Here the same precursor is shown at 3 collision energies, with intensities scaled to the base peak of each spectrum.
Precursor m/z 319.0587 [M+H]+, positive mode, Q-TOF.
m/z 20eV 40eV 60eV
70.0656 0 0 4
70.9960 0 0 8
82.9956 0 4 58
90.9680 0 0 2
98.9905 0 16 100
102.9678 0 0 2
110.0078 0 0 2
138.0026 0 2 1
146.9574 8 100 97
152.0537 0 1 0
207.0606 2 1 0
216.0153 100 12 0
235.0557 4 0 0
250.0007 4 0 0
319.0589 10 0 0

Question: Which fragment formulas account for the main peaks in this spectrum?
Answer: 216.0153 C8H10NO2S2+, 146.9574 C4H3O2S2+
Question: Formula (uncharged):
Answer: C12H15FN2O3S2
Question: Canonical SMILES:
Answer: O=C(C1CCCN1S(=O)(=O)c1cccs1)N1CC(F)C1
